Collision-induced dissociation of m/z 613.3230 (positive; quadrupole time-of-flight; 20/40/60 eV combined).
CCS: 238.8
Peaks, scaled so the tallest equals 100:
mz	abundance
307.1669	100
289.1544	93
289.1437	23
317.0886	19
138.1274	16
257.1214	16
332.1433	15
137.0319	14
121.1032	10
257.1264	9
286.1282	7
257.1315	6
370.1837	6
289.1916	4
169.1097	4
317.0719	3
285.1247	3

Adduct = [2M+H]+
Formula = C16H22N2O4
Fragments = 307.1669 C16H23N2O4+, 289.1544 C16H21N2O3+, 138.1274 C9H16N+
Smiles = COC(=O)c1ccc(C(=O)N2CCC3(O)CCCCC3C2)[nH]1
